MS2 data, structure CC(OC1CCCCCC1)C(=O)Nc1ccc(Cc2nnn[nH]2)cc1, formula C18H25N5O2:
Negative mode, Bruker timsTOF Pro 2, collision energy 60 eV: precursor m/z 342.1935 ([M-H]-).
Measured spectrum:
119.062 : 100, 118.066 : 81 [C8H8N-], 144.056 : 79 [C8H6N3-], 92.050 : 78 [C6H6N-], 111.080 : 50 [C7H11O-], 184.051 : 44, 116.050 : 32 [C8H6N-], 117.046 : 23, 157.041 : 16, 159.057 : 16, 146.072 : 14, 158.048 : 14, 198.069 : 12, 105.033 : 10 [C7H5O-], 120.045 : 9 [C7H6NO-], 115.043 : 9 [C8H5N-], 169.042 : 6, 131.061 : 6
CCS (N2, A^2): 199.4
